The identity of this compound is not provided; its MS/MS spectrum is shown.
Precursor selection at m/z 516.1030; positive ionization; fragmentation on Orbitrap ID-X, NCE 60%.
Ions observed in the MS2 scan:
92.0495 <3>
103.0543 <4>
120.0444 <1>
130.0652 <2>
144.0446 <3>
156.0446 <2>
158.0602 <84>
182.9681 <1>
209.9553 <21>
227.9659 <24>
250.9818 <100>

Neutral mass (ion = [M+H]+): 516.1030 - 1.0073 = 515.0957 Da.
Allowing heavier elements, C26H22BrN5O2 fits at +0.1 ppm (RDBE 18).
Annotated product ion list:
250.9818 C10H8BrN2O+, loss of C16H15N3O
158.0602 C10H8NO+, loss of C16H15BrN4O
Fragments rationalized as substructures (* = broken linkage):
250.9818 *Cc1cc2c(=O)nc(C)[nH]c2cc1Br
158.0602 *C(=O)c1ccc(N(*)CC#C)cc1
Annotation: C#CCN(Cc1cc2c(=O)nc(C)[nH]c2cc1Br)c1ccc(C(=O)NCc2cccnc2)cc1, C26H22BrN5O2
